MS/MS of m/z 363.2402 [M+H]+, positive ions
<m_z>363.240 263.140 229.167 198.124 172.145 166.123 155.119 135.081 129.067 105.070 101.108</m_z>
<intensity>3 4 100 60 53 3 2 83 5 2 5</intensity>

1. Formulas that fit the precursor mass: C12H30N10OS (+1.2 ppm), C19H30N4O3 (+3.1 ppm), C19H38O2S2 (+4.4 ppm), C24H30N2O (-8.0 ppm), C17H29F3N4O (+9.9 ppm); 21 CHNOPSFCl formulas within 10 ppm
2. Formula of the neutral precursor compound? C19H30N4O3
3. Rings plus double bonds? 7
4. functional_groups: amide, methoxy, tertiary amine, urea, benzene ring, piperazine
5. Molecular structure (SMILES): COc1ccccc1C(C)N(C)C(=O)NCCC(=O)N1CCN(C)CC1
6. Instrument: Bruker timsTOF Pro 2
7. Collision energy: 20 eV
8. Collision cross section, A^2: 187.8
